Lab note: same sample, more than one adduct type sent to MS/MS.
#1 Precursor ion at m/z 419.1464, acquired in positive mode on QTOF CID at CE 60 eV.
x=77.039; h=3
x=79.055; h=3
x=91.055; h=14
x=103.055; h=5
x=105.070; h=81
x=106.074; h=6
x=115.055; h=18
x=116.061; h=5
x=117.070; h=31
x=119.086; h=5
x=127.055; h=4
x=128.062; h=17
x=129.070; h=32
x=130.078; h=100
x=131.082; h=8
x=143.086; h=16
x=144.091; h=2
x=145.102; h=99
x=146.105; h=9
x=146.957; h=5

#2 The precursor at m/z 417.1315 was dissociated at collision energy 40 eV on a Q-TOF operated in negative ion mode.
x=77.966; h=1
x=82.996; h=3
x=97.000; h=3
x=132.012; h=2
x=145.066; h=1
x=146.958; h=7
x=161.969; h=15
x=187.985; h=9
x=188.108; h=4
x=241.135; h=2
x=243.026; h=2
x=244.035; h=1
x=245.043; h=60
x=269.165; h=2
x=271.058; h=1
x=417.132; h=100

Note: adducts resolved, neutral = 418.1391 from 419.1464 as [M+H]+; 418.1388 from 417.1315 as [M-H]-.
formula: C21H26N2O3S2
fragments: from the [M+H]+ precursor, 145.102 C11H13+, 130.078 C10H10+, 129.070 C10H9+, 117.070 C9H9+, 105.070 C8H9+
smiles: C1CC(NS(=O)(=O)c2cccs2)CCN1C(=O)C1(c2cc(C)cc(C)c2)CC1
